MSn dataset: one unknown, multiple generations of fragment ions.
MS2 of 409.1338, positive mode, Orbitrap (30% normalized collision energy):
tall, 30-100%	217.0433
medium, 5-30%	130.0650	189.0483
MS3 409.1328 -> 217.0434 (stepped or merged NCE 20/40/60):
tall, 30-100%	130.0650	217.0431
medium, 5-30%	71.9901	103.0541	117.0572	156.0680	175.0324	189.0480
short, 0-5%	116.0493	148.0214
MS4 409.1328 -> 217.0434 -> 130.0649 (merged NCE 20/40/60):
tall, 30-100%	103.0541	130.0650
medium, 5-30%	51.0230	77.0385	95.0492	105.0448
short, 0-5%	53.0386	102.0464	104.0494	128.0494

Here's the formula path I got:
C21H21N4O3S+ -(C10H12N2O2)-> C11H9N2OS+
ADDUCT	[M+H]+
FORMULA	C21H20N4O3S
SMILES	CCOc1ccc(-c2noc(CSc3nccn3-c3ccccc3)n2)cc1OC
